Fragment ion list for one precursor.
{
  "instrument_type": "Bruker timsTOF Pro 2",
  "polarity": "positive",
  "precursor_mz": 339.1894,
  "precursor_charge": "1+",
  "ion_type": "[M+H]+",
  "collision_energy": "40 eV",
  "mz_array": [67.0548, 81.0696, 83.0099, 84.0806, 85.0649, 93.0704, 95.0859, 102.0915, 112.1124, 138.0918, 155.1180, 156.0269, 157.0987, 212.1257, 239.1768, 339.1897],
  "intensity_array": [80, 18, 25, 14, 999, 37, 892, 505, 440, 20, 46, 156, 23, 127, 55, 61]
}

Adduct [M+H]+ -> M = 339.1894 - 1.0073 = 338.1821 Da
Taking C15H25F3N2O3 from the 35 candidates at 10 ppm (+1.2 ppm error, RDBE 3).
Candidate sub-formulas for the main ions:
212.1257 C9H17F3NO+, loss of C6H9NO2
155.1180 C8H15N2O+, loss of C7H11F3O2
112.1124 C7H14N+, loss of C8H12F3NO3
102.0915 C5H12NO+, loss of C10H14F3NO2
95.0859 C7H11+, loss of C8H15F3N2O3
93.0704 C7H9+, loss of C8H17F3N2O3
85.0649 C5H9O+, loss of C10H17F3N2O2
67.0548 C5H7+, loss of C10H19F3N2O3
The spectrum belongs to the C15H25F3N2O3 compound CC1(NC(=O)NCC2CCCCC2OCC(F)(F)F)CCOC1.
Stereo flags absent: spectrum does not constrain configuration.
